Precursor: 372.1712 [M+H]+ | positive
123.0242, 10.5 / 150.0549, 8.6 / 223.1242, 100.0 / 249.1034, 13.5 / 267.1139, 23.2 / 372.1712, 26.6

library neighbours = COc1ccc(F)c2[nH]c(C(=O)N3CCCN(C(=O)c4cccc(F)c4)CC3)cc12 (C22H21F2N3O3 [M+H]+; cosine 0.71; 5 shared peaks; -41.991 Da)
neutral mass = 371.1645
formula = C20H22FN3O3
precursor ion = C20H23FN3O3+
fragments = 249.1034 C13H14FN2O2+; 223.1242 C12H16FN2O+; 150.0549 C8H8NO2+; 123.0242 C7H4FO+
groups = amide, methoxy, urea, benzene ring, aryl fluoride
smiles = COc1ccccc1NC(=O)N1CCCN(C(=O)c2cccc(F)c2)CC1
instrument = Orbitrap ID-X
collision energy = NCE 15%
